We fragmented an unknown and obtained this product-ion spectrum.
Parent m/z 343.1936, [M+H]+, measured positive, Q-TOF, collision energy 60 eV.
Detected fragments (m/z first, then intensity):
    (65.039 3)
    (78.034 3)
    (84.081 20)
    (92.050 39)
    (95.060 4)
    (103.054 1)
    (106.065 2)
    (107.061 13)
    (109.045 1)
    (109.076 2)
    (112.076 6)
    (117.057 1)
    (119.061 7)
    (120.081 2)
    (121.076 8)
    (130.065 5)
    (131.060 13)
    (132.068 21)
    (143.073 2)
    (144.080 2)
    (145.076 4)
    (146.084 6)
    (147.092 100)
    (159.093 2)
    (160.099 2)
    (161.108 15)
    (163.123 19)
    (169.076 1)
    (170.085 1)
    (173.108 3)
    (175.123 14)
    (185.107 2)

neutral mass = 342.1856
precursor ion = C19H24FN4O+
fragments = 175.123 C11H15N2+, 163.123 C10H15N2+, 161.108 C10H13N2+, 147.092 C9H11N2+, 132.068 C8H8N2+, 107.061 C6H7N2+, 92.050 C6H6N+, 84.081 C5H10N+
diagnostic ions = 84.081 = tetrahydropyridinium (piperidine type)
formula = C19H23FN4O
rdbe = 10
groups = aniline nitrogen, urea, benzene ring, pyridine, piperidine, aryl fluoride
smiles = O=C(NCc1ccccc1F)NCc1cccnc1N1CCCCC1
